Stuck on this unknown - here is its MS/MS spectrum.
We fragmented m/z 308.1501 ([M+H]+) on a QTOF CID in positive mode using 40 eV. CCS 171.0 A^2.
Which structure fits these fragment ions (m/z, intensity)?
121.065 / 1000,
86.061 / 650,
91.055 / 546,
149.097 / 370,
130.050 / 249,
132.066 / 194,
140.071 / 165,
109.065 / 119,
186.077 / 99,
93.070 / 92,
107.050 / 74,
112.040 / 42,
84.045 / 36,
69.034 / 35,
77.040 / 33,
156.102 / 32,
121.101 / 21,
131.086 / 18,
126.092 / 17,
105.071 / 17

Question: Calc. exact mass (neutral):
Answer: 307.1420
Question: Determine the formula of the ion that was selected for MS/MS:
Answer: C16H22NO5+
Question: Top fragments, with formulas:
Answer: 149.097 C10H13O+; 140.071 C7H10NO2+; 132.066 C5H10NO3+; 130.050 C5H8NO3+; 121.065 C8H9O+; 109.065 C7H9O+; 91.055 C7H7+; 86.061 C4H8NO+
Question: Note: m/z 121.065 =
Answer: C8H9O+
Question: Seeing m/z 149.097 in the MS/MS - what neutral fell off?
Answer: C6H9NO4
Question: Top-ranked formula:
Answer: C16H21NO5
Question: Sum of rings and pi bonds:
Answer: 7
Question: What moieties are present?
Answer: carboxylic acid; amide; benzene ring; morpholine
Question: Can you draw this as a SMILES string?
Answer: O=C(O)C1CN(C(=O)C(CC)Oc2cccc(C)c2)CCO1
